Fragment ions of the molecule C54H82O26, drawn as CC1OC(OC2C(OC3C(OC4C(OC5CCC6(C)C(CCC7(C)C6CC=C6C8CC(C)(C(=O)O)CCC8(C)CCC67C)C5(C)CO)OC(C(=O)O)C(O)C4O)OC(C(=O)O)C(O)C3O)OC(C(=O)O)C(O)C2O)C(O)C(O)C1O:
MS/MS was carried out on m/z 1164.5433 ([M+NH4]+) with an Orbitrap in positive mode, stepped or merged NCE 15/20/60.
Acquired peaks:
#	mz	I
1	353.072	100
2	335.061	95
3	455.352	63
4	177.039	53
5	85.028	42
6	141.018	41
7	437.342	38
8	159.029	38
